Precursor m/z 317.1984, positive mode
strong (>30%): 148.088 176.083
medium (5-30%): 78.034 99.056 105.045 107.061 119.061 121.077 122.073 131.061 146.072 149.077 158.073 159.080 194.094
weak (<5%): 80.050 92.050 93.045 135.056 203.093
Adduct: [M+H]+
Formula: C17H24N4O2
Fragments: 176.083 C9H10N3O+; 148.088 C8H10N3+; 121.077 C7H9N2+; 119.061 C7H7N2+; 99.056 C4H7N2O+
Smiles: CCC1C(C)CCN1C(=O)c1cc(N2CCNC(=O)C2)ccn1
Name: 4-[2-(2-ethyl-3-methylpyrrolidine-1-carbonyl)pyridin-4-yl]piperazin-2-one
Instrument: Bruker timsTOF Pro 2
Collision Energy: 60 eV
Ccs: 181.6
